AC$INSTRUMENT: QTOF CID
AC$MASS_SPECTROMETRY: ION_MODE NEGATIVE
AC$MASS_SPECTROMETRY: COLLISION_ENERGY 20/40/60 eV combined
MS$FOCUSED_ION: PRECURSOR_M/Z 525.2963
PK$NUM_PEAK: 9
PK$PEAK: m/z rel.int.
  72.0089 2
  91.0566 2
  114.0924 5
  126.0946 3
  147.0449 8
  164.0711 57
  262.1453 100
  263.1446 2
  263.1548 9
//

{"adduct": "[2M-H]-", "formula": "C15H21NO3", "fragments": "262.1453 C15H20NO3-, 164.0711 C9H10NO2-, 147.0449 C9H7O2-, 114.0924 C6H12NO-", "smiles": "CC(C)CCC(=O)NC(Cc1ccccc1)C(=O)O"}
